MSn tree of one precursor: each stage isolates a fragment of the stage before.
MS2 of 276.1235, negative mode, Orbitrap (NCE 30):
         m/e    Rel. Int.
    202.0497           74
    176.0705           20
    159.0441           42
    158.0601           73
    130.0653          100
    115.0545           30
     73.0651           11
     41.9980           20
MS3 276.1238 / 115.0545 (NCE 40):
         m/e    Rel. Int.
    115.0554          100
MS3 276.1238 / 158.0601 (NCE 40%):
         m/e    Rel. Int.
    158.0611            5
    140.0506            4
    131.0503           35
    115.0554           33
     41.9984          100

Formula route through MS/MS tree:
C15H18NO4-, minus C6H11NO4 gives C9H7-
C15H18NO4-, minus C5H10O3 gives C10H8NO-
ADDUCT: [M-H]-
FORMULA: C15H19NO4
CLASS: Organoheterocyclic compounds / Tetrahydroisoquinolines
SMILES: CC(C)(C)OC(=O)N1Cc2ccccc2CC1C(=O)O
NAME: Boc-D-Tic-OH
